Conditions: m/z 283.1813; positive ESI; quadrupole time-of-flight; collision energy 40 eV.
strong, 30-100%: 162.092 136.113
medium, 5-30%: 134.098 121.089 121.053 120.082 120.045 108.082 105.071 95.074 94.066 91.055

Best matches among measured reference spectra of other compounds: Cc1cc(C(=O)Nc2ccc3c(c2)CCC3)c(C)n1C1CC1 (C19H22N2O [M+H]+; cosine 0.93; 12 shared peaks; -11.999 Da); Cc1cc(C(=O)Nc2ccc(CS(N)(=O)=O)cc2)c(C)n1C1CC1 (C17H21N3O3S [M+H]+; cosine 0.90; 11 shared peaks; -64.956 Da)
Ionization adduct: [M+H]+
What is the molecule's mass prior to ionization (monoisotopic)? 282.1732
Which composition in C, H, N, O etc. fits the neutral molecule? C18H22N2O
Formula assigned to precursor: C18H23N2O+
For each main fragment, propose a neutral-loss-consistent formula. 162.092 C10H12NO+; 136.113 C9H14N+; 120.082 C8H10N+
SMILES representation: Cc1ccc(NC(=O)c2cc(C)n(C3CC3)c2C)c(C)c1
Any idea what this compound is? 1-cyclopropyl-N-(2,4-dimethylphenyl)-2,5-dimethyl-1H-pyrrole-3-carboxamide
